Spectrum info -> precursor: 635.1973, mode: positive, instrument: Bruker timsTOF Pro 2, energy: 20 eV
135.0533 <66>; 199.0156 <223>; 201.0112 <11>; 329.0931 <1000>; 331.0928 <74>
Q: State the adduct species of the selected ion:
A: [2M+Na]+
Q: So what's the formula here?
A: C15H18N2O3S
Q: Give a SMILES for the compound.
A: c1(CS(=O)(=O)C2CCCc3ccccc32)noc(CC)n1
Q: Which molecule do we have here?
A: 5-ethyl-3-[(1,2,3,4-tetrahydronaphthalene-1-sulfonyl)methyl]-1,2,4-oxadiazole
